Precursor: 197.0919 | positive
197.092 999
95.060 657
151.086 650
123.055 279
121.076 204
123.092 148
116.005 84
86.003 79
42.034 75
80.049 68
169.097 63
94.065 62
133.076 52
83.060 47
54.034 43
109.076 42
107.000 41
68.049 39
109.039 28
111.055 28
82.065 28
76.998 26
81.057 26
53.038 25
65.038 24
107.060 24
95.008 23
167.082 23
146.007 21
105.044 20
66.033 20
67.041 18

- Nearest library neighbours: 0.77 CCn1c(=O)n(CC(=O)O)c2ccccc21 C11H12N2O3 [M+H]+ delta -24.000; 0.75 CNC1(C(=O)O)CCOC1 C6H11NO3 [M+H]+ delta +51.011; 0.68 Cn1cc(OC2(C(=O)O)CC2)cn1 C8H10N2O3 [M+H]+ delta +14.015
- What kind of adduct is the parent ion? [M+H]+
- So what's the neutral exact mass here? 196.0848
- So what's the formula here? C9H12N2O3
- What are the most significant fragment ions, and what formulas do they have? 169.097 C8H13N2O2+; 151.086 C8H11N2O+; 123.092 C7H11N2+; 123.055 C6H7N2O+; 121.076 C7H9N2+; 95.060 C5H7N2+; 94.065 C6H8N+; 80.049 C5H6N+
- Substructure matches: carboxylic acid; pyrazole
- Structure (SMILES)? Cn1cc(C2CCOC2C(=O)O)cn1
- Instrument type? Orbitrap ID-X
- Energy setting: merged NCE 20/30/60
